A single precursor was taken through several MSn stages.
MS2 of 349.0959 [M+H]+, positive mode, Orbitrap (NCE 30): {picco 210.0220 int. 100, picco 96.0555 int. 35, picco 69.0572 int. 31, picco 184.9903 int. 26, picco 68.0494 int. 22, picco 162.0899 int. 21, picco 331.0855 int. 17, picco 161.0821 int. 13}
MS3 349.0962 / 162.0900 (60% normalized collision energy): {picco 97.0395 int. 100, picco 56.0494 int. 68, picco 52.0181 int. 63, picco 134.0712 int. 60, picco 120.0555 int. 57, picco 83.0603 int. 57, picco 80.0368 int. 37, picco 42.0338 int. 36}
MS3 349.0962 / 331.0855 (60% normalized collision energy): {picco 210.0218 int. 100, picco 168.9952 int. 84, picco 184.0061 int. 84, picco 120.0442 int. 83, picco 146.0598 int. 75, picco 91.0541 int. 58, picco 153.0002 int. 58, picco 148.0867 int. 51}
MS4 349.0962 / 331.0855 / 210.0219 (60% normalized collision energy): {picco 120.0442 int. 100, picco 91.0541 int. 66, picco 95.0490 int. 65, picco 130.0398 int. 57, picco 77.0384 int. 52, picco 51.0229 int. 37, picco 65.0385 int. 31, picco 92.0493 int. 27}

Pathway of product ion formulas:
C15H17N4O4S+, minus C7H7O4S gives C8H10N4+
C15H17N4O4S+, minus H2O gives C15H15N4O3S+, minus C6H7N3 gives C9H8NO3S+
What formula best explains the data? C15H16N4O4S
What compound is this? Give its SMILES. O=C(O)c1ccccc1S(=O)(=O)N1CCN(c2cnccn2)CC1
